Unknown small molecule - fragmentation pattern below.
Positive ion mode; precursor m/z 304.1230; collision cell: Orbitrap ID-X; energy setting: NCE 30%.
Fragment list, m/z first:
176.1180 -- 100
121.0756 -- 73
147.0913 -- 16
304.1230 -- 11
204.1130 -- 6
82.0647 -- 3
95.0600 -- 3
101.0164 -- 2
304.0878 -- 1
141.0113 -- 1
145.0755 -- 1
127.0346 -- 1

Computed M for [M+H]+: 304.1230 - 1.0073 = 303.1157
Considering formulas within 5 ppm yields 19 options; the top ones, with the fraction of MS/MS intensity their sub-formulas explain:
C14H17N5OS +1.1 ppm, 100%
C11H18FN5O2S -2.6 ppm, 100%
C12H19FN3O3P +3.0 ppm, 100%
C12H22N3O2PS -4.3 ppm, 100%
C11H15F2N5O3 +4.7 ppm, 98%
Rather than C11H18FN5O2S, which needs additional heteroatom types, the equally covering C14H17N5OS is selected (+1.1 ppm, RDBE 9).
Given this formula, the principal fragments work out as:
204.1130 C11H14N3O+, loss of C3H4N2S
176.1180 C10H14N3+, loss of C4H4N2OS
147.0913 C9H11N2+, loss of C5H7N3OS
121.0756 C7H9N2+, loss of C7H9N3OS
95.0600 C5H7N2+, loss of C9H11N3OS
82.0647 C5H8N+, loss of C9H10N4OS
Explained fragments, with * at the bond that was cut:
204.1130 *C(=O)CN1CCN(c2ccccn2)CC1
176.1180 *CN1CCN(c2ccccn2)CC1
147.0913 *CCN(CC*)c1ccccn1
Hence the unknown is O=C(CN1CCN(c2ccccn2)CC1)Nc1nccs1, corresponding to C14H17N5OS.
